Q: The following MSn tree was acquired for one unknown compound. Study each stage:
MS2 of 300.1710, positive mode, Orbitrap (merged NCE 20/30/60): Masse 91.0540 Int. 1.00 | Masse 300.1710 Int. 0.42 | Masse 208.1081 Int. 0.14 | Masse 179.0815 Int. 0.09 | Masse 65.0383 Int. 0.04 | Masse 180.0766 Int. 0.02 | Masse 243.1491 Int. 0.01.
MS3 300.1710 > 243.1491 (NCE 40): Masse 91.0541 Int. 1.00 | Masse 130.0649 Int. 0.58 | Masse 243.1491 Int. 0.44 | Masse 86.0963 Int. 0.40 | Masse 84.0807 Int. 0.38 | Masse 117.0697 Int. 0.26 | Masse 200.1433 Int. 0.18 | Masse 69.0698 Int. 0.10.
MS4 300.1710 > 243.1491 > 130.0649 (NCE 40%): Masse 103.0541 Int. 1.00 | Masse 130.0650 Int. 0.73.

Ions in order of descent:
C17H22N3O2+ -(C2H3NO)-> C15H19N2O+
Q: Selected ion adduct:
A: [M+H]+
Q: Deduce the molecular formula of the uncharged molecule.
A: C17H21N3O2
Q: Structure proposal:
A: Cn1c(=O)cc(N2CCCCC2)n(Cc2ccccc2)c1=O
